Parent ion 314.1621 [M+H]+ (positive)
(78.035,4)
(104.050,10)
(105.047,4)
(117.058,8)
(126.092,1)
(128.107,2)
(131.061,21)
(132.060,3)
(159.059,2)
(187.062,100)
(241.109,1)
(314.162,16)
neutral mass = 313.1539
formula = C16H19N5O2
smiles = C=C(C)CN(CC)C(=O)C(=O)Nc1c[nH]nc1-c1ccccn1
instrument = Bruker timsTOF Pro 2
collision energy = stepped 20/40/60 eV
ccs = 173.6
